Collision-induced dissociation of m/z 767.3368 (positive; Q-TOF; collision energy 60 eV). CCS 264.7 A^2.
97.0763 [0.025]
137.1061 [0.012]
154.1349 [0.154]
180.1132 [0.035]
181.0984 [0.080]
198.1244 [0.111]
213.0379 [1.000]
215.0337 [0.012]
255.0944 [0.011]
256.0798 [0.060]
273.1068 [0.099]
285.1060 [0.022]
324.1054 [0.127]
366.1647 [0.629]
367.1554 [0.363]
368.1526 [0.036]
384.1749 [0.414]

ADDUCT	[2M+H]+
FORMULA	C21H25N3O2S
SMILES	NCCNC(=O)C1CCCN(C(=O)c2cc3c(s2)-c2ccccc2CC3)C1
